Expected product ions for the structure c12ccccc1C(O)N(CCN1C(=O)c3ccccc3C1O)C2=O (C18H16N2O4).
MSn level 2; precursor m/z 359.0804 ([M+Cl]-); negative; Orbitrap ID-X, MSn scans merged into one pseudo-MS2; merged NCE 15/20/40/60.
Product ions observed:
1) 41.9982 [39] = CNO-
2) 120.0450 [69] = C7H6NO-
3) 146.0242 [100] = C8H4NO2-
4) 254.9842 [17]
5) 267.1126 [26] = C16H15N2O2-
6) 295.1076 [10] = C17H15N2O3-
7) 321.0871 [8]
8) 323.1018 [57] = C18H15N2O4-
